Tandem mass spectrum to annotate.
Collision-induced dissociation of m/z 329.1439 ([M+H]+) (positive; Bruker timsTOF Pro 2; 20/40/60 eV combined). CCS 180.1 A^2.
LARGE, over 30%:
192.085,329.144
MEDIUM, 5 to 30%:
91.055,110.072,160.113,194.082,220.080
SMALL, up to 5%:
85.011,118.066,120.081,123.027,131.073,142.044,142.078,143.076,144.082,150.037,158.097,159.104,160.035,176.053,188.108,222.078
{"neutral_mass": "328.1358", "formula": "C17H20N4OS", "rdbe": "10", "name": "3-[(4-cyclopropyl-4H-1,2,4-triazol-3-yl)sulfanyl]-1-(4-methylphenyl)piperidin-2-one", "smiles": "Cc1ccc(N2CCCC(Sc3nncn3C3CC3)C2=O)cc1"}
